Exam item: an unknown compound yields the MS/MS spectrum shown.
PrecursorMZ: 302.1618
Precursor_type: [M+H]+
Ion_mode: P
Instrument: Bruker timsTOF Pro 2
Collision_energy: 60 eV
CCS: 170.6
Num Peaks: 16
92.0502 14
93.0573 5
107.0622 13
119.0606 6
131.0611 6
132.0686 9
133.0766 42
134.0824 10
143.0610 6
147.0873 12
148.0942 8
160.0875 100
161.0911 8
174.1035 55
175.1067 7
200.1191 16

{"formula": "C15H19N5O2", "smiles": "Cc1cc(N2CC(O)CC2c2nc(C)no2)nc(C2CC2)n1", "name": "(3R,5R)-1-(2-cyclopropyl-6-methylpyrimidin-4-yl)-5-(3-methyl-1,2,4-oxadiazol-5-yl)pyrrolidin-3-ol"}
